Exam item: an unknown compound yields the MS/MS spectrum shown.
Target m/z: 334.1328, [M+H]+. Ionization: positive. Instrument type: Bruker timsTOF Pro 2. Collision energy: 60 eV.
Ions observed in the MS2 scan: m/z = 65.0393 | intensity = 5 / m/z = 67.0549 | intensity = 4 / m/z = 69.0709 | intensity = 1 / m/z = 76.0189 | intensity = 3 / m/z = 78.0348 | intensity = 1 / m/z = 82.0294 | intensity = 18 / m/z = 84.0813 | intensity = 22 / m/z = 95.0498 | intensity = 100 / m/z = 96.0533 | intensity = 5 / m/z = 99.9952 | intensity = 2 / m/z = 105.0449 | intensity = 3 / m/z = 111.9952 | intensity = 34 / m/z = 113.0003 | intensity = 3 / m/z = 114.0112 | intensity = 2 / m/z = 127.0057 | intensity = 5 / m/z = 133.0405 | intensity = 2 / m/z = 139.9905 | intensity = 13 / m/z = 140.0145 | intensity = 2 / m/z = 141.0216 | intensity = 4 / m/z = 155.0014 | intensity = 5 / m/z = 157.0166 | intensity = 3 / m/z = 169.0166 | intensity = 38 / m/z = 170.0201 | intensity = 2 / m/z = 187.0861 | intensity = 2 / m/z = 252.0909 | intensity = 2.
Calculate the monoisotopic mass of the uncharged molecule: 333.1244
Which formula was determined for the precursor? C17H21ClN3O2+
What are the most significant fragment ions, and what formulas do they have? 169.0166 C7H6ClN2O+, 111.9952 C5H3ClN+, 95.0498 C6H7O+
What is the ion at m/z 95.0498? C6H7O+
Interpret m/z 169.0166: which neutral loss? C10H15NO
Q: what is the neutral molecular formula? C17H20ClN3O2
Double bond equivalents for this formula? 9
Structure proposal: C(=O)(c1cnc(NCc2occc2C)c(Cl)c1)N1CCCCC1
